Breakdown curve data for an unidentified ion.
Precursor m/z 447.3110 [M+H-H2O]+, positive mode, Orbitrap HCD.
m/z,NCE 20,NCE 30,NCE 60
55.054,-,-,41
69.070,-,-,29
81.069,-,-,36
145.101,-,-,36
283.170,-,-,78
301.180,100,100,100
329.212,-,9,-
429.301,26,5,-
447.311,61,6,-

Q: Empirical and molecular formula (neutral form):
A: C27H44O6
Q: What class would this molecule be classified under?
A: Lipids and lipid-like molecules > Steroids and steroid derivatives
Q: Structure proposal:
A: CC(C)CCC(O)C(C)(O)C1CCC2(O)C3=CC(=O)C4CC(O)C(O)CC4(C)C3CCC12C
Q: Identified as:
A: Ponasterone A
